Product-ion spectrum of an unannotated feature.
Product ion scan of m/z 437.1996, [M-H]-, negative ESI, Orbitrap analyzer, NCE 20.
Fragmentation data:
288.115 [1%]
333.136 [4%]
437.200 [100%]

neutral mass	438.2067
precursor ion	C24H26FN4O3-
formula	C24H27FN4O3
rdbe	13
groups	amide; imide; tertiary amine; urea; benzene ring; piperidine; aryl fluoride
smiles	c1cc(F)ccc1CN1C(=O)NC2(CCN(CC(=O)NCCc3ccccc3)CC2)C1=O
